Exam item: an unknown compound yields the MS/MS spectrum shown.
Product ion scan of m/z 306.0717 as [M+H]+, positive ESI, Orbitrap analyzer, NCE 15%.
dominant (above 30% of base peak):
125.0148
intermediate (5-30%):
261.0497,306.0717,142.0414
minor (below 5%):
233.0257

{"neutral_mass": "305.0641", "precursor_ion": "C16H17ClNOS+", "fragments": "142.0414 C7H9ClN+, 125.0148 C7H6Cl+", "diagnostic_ions": "125.0148 = chlorobenzyl", "formula": "C16H16ClNOS", "rdbe": "9", "groups": "amide; thioether; benzene ring; aryl chloride", "smiles": "Cc1ccc(SCC(=O)NCc2ccc(Cl)cc2)cc1"}
